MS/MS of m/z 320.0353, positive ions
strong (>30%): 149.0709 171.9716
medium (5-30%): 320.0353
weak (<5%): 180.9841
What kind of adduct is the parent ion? [M+H]+. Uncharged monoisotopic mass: 319.0279. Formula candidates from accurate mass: C18H6FNO4 (-0.2 ppm), C15H11Cl2N3O (+0.3 ppm), C19H7F2NS (+4.1 ppm); 39 CHNOPSFCl formulas within 5 ppm. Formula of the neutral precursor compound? C15H11Cl2N3O. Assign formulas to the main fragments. 171.9716 C7H4Cl2N+, 149.0709 C8H9N2O+. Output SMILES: Cc1cc(C)n(N=Cc2c(Cl)cccc2Cl)c(=O)c1C#N. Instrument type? Orbitrap ID-X. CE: NCE 20%.
